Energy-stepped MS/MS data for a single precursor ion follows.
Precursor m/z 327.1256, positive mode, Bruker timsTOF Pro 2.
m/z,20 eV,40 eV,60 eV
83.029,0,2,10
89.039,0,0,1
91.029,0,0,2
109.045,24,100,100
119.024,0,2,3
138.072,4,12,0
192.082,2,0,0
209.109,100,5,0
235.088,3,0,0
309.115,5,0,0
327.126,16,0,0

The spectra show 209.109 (C11H14FN2O+) as the strongest signal at low energy, with 109.045 (C7H6F+) taking its place at high energy.
ADDUCT: [M+H]+
FORMULA: C17H15FN4O2
SMILES: N#Cc1c[nH]c(C(=O)NC2CCN(Cc3ccc(F)cc3)C2=O)c1
NAME: 4-cyano-N-{1-[(4-fluorophenyl)methyl]-2-oxopyrrolidin-3-yl}-1H-pyrrole-2-carboxamide
